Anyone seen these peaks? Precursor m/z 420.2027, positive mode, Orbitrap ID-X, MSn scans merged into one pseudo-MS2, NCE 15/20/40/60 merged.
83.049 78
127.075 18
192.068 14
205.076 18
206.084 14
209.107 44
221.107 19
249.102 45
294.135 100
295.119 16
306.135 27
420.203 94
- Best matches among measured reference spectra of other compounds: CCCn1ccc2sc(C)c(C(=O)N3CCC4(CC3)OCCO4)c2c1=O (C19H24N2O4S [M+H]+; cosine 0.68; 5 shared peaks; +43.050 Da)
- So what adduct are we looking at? [M+H]+
- MolecularFormula: C23H25N5O3
- Anyone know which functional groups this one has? amide; benzene ring; pyridine; piperidine
- Structure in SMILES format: CCc1ccc(-n2nnc(C(=O)N3CCC4(CC3)OCCO4)c2-c2cccnc2)cc1
